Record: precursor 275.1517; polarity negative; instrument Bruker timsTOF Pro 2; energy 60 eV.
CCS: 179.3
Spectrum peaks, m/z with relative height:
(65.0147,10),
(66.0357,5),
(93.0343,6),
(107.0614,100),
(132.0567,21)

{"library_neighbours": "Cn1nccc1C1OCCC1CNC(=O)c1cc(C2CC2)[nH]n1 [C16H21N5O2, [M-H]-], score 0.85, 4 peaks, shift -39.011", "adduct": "[M-H]-", "neutral_mass": "276.1586", "formula": "C14H20N4O2", "fragments": "132.0567 C7H6N3-; 107.0614 C6H7N2-; 93.0343 C6H5O-; 66.0357 C4H4N-; 65.0147 C3HN2-", "smiles": "NC(=O)CC1CCCCN1C(=O)c1cc(C2CC2)[nH]n1"}
